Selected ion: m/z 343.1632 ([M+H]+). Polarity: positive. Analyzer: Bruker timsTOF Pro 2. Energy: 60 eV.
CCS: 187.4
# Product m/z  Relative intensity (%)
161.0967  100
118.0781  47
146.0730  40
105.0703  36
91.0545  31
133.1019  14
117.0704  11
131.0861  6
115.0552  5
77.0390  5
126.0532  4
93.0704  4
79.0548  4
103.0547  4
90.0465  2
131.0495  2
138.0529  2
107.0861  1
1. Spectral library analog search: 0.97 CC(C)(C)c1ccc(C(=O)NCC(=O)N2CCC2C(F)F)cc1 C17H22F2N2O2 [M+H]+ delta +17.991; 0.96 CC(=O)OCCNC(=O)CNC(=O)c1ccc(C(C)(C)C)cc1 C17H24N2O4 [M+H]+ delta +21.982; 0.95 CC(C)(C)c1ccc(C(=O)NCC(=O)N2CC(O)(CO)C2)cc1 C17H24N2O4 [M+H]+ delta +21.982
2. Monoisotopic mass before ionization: 342.1555
3. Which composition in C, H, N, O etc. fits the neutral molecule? C17H21F3N2O2
4. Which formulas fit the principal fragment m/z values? 146.0730 C10H10O+; 118.0781 C9H10+; 117.0704 C9H9+
5. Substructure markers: 77.0390 = phenyl
6. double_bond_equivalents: 7
7. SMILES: CC(C)(C)c1ccc(C(=O)NCC(=O)N2CC(C(F)(F)F)C2)cc1
8. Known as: 4-tert-butyl-N-{2-oxo-2-[3-(trifluoromethyl)azetidin-1-yl]ethyl}benzamide
